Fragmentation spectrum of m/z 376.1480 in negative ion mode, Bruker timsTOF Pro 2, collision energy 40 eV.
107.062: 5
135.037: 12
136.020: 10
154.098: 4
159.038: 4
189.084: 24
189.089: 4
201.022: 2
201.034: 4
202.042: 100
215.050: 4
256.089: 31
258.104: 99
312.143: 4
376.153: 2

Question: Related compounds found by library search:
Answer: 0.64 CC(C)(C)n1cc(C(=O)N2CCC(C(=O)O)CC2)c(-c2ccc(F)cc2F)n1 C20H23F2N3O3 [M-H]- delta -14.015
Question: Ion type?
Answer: [M-H]-
Question: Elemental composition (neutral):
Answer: C19H21F2N3O3
Question: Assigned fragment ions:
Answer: 256.089 C14H11FN3O-; 202.042 C10H5FN3O-
Question: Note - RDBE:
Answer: 10
Question: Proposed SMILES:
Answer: CC(C)(C)n1cc(C(=O)N2CCC(C(=O)O)C2)c(-c2ccc(F)cc2F)n1
